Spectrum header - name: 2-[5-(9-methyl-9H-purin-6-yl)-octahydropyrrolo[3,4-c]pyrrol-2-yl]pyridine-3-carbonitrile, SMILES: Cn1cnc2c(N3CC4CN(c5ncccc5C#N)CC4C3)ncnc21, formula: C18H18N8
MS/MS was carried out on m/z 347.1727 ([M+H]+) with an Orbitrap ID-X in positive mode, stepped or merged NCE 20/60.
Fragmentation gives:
132.056 9
135.066 10
146.071 7
150.077 4
162.077 17
176.093 16
214.109 3
347.172 100
